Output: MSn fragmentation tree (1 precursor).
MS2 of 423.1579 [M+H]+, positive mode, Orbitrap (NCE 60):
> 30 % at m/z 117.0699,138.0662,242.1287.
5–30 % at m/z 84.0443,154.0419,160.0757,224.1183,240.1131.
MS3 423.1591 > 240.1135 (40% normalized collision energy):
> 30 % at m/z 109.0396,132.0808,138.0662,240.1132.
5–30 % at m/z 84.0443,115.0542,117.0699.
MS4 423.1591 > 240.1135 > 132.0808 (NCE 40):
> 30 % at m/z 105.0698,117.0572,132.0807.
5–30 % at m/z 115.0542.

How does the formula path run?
C23H24ClN4O2+ -(C9H10ClNO)-> C14H14N3O+ -(C5H4N2O)-> C9H10N+
Q: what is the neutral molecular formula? C23H23ClN4O2
SMILES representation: C1CN(c2nc(C)cc(OCC(=O)Nc3ccc(C)cc3Cl)n2)Cc2ccccc21
